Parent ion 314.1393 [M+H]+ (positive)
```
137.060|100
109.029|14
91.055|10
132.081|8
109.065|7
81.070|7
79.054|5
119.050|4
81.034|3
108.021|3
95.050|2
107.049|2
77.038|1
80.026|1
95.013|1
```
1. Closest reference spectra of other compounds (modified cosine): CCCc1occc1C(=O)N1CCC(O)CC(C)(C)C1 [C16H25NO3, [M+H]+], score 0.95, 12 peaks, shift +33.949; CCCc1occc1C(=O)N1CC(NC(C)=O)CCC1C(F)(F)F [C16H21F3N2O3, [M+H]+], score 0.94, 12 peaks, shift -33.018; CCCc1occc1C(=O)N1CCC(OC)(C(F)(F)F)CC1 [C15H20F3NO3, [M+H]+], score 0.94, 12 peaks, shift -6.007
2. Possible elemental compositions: C9H21FN5O4P (+1.6 ppm), C18H19NO4 (+2.0 ppm), C12H20N5O3P (+5.3 ppm), C13H28ClNOS2 (+6.2 ppm); 37 CHNOPSFCl formulas within 10 ppm
3. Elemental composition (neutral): C18H19NO4
4. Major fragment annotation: 137.060 C8H9O2+, 109.029 C6H5O2+, 91.055 C7H7+
5. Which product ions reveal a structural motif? 91.055 = benzyl/tropylium
6. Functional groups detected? carboxylic acid, amide, benzene ring, furan
7. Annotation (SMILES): CCCc1occc1C(=O)N1CCc2ccccc2C1C(=O)O
8. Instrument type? Bruker timsTOF Pro 2
9. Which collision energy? 40 eV
10. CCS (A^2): 170.5
